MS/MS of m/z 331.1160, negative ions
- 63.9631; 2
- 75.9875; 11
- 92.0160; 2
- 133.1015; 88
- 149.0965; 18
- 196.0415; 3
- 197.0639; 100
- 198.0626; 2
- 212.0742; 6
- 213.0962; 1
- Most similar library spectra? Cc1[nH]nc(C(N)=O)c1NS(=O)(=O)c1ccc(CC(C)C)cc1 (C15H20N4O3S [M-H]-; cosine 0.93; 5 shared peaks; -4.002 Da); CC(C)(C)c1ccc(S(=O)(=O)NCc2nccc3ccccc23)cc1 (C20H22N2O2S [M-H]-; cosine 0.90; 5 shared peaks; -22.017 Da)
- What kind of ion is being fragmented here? [M-H]-
- Candidate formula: C14H24N2O3S2
- Major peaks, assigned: 212.0742 C10H14NO2S-; 197.0639 C10H13O2S-; 133.1015 C10H13-; 75.9875 CH2NOS-
- DBE: 4
- Which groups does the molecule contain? sulfonamide, benzene ring
- Top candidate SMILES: CS(C)(=O)=NCCNS(=O)(=O)c1ccc(C(C)(C)C)cc1
- MS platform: Bruker timsTOF Pro 2
- Energy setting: 60 eV
- CCS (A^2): 185.5
